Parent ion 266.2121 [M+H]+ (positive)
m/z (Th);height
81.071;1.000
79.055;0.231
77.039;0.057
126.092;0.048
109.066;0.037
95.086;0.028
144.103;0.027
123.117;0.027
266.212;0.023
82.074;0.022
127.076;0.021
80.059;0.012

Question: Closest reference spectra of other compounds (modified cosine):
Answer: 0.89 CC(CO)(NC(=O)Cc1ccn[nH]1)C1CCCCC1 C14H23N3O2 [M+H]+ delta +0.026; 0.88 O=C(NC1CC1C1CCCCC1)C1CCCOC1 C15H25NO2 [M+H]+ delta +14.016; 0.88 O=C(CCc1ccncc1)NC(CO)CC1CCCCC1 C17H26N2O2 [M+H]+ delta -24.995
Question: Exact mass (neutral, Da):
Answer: 265.2042
Question: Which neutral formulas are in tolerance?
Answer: C13H28FNO3 (-1.9 ppm), C16H27NO2 (+2.4 ppm), C11H28ClN5 (+5.7 ppm), C9H24FN7O (+8.2 ppm); 5 CHNOPSFCl formulas within 10 ppm
Question: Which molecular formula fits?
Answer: C16H27NO2
Question: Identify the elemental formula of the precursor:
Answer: C16H28NO2+
Question: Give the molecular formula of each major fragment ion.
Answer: 126.092 C7H12NO+; 109.066 C7H9O+; 81.071 C6H9+; 79.055 C6H7+; 77.039 C6H5+
Question: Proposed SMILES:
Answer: C=CCC1(CNC2CCC(C(=O)O)CC2)CCCC1
Question: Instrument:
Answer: Bruker timsTOF Pro 2
Question: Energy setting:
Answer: 40 eV
Question: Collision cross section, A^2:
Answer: 163.1
